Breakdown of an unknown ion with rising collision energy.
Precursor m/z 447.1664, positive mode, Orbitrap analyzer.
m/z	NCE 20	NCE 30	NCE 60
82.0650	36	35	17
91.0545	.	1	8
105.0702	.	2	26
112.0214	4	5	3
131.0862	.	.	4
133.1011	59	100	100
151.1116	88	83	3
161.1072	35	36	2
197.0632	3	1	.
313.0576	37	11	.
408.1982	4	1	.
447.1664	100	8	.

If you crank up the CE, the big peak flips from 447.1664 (C19H26F3N4O3S+) to 133.1011 (C10H13+).
Question: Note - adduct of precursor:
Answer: [M+H]+
Question: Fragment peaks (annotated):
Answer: 313.0576 C9H12F3N4O3S+; 133.1011 C10H13+; 82.0650 C5H8N+
Question: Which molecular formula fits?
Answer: C19H25F3N4O3S
Question: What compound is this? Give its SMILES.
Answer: Cc1cc(C)c(C)c(S(=O)(=O)N2CCC(n3nc(C(F)(F)F)n(C)c3=O)CC2)c1C
